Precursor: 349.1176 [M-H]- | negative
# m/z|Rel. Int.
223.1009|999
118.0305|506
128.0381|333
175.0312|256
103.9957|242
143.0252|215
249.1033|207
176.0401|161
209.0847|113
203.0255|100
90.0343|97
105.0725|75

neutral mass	350.1242
formula	C18H17F3N2O2
fragments	249.1033 C16H13N2O-; 209.0847 C14H11NO-; 175.0312 C9H4FN2O-; 143.0252 C8H3N2O-; 128.0381 C8H4N2-; 103.9957 C3F2NO-; 90.0343 C6H4N-
smiles	CCc1ccc(C(=O)Nc2ccc(C(=O)NCC(F)(F)F)cc2)cc1
instrument	Bruker timsTOF Pro 2
collision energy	60 eV
ccs	189.3
